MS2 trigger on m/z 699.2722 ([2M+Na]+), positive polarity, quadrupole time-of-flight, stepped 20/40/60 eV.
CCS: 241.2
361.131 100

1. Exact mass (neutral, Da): 338.1413
2. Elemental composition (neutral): C15H22N4O3S
